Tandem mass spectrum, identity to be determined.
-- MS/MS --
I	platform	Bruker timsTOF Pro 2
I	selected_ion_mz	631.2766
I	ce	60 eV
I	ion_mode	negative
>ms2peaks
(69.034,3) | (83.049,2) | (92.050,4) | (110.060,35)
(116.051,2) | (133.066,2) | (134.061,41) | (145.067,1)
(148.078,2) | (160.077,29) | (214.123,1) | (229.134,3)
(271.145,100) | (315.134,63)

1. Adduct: [2M-H]-
2. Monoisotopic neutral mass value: 316.1423
3. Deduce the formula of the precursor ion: C34H39N4O8-
4. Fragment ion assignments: 315.134 C17H19N2O4-, 271.145 C16H19N2O2-, 160.077 C10H10NO-, 134.061 C8H8NO-, 110.060 C6H8NO-
5. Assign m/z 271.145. C16H19N2O2-
6. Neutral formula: C17H20N2O4
7. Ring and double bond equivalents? 9
8. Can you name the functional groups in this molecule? carboxylic acid; amide; benzene ring
9. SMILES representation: Cc1cc(C(=O)O)cc(C(=O)NC(C)Cc2c(C)noc2C)c1
10. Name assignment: 3-{[1-(3,5-dimethyl-1,2-oxazol-4-yl)propan-2-yl]carbamoyl}-5-methylbenzoic acid
